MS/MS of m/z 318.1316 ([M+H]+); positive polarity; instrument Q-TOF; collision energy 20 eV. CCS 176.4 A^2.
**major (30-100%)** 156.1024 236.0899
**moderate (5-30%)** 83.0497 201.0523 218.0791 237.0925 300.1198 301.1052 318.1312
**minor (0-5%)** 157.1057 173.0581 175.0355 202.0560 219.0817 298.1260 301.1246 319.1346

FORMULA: C15H18F3NO3
SMILES: O=C(NCC(O)COc1ccc(C(F)(F)F)cc1)C1CCC1
NAME: N-{2-hydroxy-3-[4-(trifluoromethyl)phenoxy]propyl}cyclobutanecarboxamide
